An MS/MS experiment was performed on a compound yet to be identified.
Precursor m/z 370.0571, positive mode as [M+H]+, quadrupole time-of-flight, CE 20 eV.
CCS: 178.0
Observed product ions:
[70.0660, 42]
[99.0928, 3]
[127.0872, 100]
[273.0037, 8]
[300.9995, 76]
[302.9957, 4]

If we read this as [M+H]+, the neutral should be 370.0571 - 1.0073 = 369.0498 Da.
The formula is C15H17BrFN3O2 (+2.7 ppm, RDBE 8).
Consistent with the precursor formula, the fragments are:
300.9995 C11H11BrFN2O2+, loss of C4H7N
273.0037 C10H11BrFN2O+, loss of C5H7NO
127.0872 C6H11N2O+, loss of C9H7BrFNO
70.0660 C4H8N+, loss of C11H10BrFN2O2
Parts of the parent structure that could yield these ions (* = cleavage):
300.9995 *C(=O)CN(*)C(=O)NCCc1cc(Br)ccc1F
127.0872 *N1CC(=O)N(C2CC2)C1
70.0660 *CN(*)C1CC1
The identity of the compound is O=C(NCCc1cc(Br)ccc1F)N1CC(=O)N(C2CC2)C1, formula C15H17BrFN3O2.
